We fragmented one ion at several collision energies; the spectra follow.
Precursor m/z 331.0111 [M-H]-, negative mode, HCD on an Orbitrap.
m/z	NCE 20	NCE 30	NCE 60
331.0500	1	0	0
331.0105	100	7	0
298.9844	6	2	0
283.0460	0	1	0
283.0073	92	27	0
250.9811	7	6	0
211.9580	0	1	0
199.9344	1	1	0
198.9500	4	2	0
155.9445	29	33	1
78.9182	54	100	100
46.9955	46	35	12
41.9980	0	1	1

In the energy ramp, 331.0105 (C12H16BrN2O2S-) starts as the base peak and 78.9182 (Br-) ends as it.
- MolecularFormula: C12H17BrN2O2S
- Enter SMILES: COC(CCSC)CNC(=O)c1cncc(Br)c1
